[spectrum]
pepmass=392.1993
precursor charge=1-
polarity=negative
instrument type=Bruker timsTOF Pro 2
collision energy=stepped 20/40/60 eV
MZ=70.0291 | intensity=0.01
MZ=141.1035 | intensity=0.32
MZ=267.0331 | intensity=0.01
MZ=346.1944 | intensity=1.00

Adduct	[M+HCOO]-
Formula	C19H26FN3O2
Precursor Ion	C20H27FN3O4-
Fragments	346.1944 C19H25FN3O2-, 141.1035 C7H13N2O-
Smiles	c1cc(F)ccc1C(NC(=O)N1CCCN(C(C)=O)CC1)C1CCC1
